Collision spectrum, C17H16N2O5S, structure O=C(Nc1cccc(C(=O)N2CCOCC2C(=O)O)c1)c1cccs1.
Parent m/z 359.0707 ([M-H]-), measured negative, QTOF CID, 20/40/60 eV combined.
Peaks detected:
82.9970:33[C4H3S-] 118.0309:14[C7H4NO-] 126.0018:5[C5H4NOS-] 162.0201:23 202.0331:22[C11H8NOS-] 246.0233:20 315.0815:100[C16H15N2O3S-] 359.0712:32[C17H15N2O5S-]
CCS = 182.6
